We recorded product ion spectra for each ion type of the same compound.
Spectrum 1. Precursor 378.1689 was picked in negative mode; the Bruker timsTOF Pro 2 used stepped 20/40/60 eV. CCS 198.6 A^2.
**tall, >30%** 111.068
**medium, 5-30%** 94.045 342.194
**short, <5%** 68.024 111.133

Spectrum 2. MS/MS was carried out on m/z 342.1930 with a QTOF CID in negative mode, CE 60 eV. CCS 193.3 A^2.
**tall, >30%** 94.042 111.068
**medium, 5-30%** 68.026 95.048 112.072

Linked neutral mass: 343.1995 from 378.1689 as [M+Cl]-; 343.2003 from 342.1930 as [M-H]-
Q: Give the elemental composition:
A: C18H25N5O2
Q: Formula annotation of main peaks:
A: from the [M-H]- precursor, 111.068 C4H7N4-; 94.042 C4H4N3-; 68.026 C2H2N3-
Q: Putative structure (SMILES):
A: O(c1ccc(CNC(=O)NC(C)c2nc[nH]n2)cc1)C1CCCCC1
